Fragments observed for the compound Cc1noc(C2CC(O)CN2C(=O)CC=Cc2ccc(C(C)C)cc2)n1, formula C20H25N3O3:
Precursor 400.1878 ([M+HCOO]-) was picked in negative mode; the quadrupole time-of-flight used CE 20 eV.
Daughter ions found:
354.182 100 C20H24N3O3-
154.051 52
269.166 26
155.046 7
313.159 4
242.120 4 C15H16NO2-
228.139 3 C15H18NO-
199.123 3
